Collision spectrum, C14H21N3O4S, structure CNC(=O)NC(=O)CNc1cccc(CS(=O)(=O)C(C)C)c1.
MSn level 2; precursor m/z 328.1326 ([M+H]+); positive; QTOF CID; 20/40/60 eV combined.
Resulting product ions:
• 89.039 — 0.06 C7H5+;
• 90.047 — 0.17 C7H6+;
• 91.054 — 0.20 C7H7+;
• 115.051 — 0.19 C4H7N2O2+;
• 118.066 — 0.54 C8H8N+;
• 119.073 — 1.00 C8H9N+;
• 146.061 — 0.06 C9H8NO+;
• 163.087 — 0.17 C9H11N2O+;
• 189.067 — 0.16 C10H9N2O2+;
• 191.082 — 0.07 C10H11N2O2+;
• 226.090 — 0.95 C11H16NO2S+;
• 228.088 — 0.07;
• 271.111 — 0.10 C12H19N2O3S+;
• 328.133 — 0.08 C14H22N3O4S+
CCS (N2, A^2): 166.3
